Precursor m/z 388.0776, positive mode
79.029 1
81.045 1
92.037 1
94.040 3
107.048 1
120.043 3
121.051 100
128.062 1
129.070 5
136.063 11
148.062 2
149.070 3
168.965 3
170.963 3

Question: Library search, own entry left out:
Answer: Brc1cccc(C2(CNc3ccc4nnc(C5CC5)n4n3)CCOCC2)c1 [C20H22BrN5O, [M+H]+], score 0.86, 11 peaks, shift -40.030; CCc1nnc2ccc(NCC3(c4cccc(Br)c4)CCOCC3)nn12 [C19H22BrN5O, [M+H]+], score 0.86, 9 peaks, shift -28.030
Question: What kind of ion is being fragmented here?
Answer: [M+H]+
Question: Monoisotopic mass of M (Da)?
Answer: 387.0695
Question: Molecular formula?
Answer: C17H18BrN5O
Question: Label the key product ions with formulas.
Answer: 168.965 C7H6Br+; 136.063 C5H6N5+; 129.070 C10H9+; 121.051 C5H5N4+
Question: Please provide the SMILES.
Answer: Brc1cccc(C2(CNc3ccc4nncn4n3)CCOCC2)c1
Question: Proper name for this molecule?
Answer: N-{[4-(3-bromophenyl)oxan-4-yl]methyl}-[1,2,4]triazolo[4,3-b]pyridazin-6-amine
Question: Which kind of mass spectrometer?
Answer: Bruker timsTOF Pro 2
Question: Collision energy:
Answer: 60 eV
Question: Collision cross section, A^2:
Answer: 180.2
